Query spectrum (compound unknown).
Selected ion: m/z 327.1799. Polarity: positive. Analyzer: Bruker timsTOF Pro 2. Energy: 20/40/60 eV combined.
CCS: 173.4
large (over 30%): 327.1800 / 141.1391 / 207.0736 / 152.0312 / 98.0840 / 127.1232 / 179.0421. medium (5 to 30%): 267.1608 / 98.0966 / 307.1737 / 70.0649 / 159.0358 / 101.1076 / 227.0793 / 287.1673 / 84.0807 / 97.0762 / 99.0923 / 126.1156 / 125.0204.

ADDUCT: [M+H]+
NEUTRAL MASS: 326.1718
PRECURSOR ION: C16H22F3N4+
FRAGMENTS: 207.0736 C11H9F2N2+; 152.0312 C8H4F2N+; 141.1391 C8H17N2+; 127.1232 C7H15N2+; 98.0840 C5H10N2+
FORMULA: C16H21F3N4
RDBE: 7
GROUPS: tertiary amine, aniline nitrogen, nitrile, benzene ring, piperazine, trifluoromethyl
SMILES: C1CN(C(C)CNc2ccc(C(F)(F)F)c(C#N)c2)CCN1C
